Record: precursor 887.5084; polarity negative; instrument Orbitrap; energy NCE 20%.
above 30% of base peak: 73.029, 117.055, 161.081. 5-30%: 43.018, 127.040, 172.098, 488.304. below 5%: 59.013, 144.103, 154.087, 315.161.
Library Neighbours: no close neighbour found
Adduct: [M+HCOO]-
Formula: C43H74N2O14
Precursor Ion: C44H75N2O16-
Diagnostic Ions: 59.013 = acetate or sugar cross-ring ion
Rdbe: 8
Smiles: N(C)(C)C1C(O)C(OC2C(CC=O)CC(C)C(OC3CCC(N(C)C)C(C)O3)C=CC=CCC(C)OC(=O)CC(O)C2OC)OC(C)C1OC1CC(C)(O)C(O)C(C)O1
Name: Spiramycin
Main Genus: Streptomyces
